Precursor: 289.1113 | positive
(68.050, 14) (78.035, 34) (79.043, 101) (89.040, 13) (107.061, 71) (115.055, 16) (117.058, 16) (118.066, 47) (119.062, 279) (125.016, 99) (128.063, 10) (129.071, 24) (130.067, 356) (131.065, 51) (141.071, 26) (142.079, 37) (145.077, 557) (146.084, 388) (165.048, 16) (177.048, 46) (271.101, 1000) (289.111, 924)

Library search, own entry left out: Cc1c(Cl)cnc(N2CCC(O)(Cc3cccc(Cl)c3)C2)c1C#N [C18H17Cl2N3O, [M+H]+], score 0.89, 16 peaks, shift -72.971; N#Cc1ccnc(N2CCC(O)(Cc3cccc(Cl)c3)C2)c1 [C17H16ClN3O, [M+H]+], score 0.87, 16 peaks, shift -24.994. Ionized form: [M+H]+. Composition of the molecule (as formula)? C16H17ClN2O. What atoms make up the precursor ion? C16H18ClN2O+. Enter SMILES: OC1(Cc2cccc(Cl)c2)CCN(c2ccccn2)C1. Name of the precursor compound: 3-[(3-chlorophenyl)methyl]-1-(pyridin-2-yl)pyrrolidin-3-ol. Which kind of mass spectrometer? Bruker timsTOF Pro 2. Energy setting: 20/40/60 eV combined.
